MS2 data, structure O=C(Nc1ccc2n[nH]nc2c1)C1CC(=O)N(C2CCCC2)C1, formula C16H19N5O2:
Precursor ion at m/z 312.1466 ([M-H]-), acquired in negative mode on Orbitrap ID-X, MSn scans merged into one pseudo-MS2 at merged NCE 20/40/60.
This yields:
133.0520; 100 = C6H5N4-
132.0442; 83 = C6H4N4-
131.0250; 61
312.1459; 56 = C16H18N5O2-
105.0458; 44 = C6H5N2-
104.0380; 37 = C6H4N2-
132.0330; 14 = C7H4N2O-
64.0191; 13 = C4H2N-
103.0302; 7 = C6H3N2-
41.9984; 5 = CNO-
65.0144; 5
50.0035; 3 = C3N-
115.0302; 2
40.0191; 2 = C2H2N-
